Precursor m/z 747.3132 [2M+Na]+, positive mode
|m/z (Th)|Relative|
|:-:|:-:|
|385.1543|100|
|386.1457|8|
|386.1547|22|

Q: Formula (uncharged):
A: C22H22N2O3
Q: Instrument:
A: Bruker timsTOF Pro 2
Q: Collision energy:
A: 40 eV
Q: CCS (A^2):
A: 265.9
